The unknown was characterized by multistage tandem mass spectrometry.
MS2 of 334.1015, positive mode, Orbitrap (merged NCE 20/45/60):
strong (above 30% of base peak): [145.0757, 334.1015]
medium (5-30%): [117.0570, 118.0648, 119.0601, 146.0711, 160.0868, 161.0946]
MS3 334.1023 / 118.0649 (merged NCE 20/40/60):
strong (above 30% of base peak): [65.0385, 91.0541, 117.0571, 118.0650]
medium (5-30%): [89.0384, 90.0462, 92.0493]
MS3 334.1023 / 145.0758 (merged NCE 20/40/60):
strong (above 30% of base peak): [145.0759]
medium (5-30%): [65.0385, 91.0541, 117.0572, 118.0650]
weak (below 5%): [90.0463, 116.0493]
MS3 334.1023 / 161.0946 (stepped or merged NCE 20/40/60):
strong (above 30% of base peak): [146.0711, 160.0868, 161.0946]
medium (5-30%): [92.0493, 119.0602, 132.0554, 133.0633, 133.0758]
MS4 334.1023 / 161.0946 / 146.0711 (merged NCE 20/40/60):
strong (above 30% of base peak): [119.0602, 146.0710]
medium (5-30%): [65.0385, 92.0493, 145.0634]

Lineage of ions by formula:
C16H17FN3O2S+, minus C8H9FN2O2S gives C8H8N+
C16H17FN3O2S+, minus C7H8FNO2S gives C9H9N2+
C16H17FN3O2S+, minus C7H6FO2S gives C9H11N3+, minus CH3 gives C8H8N3+
{"adduct": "[M+H]+", "formula": "C16H16FN3O2S", "smiles": "Cc1cc(S(=O)(=O)N2C3CCC2c2cncnc2C3)ccc1F"}
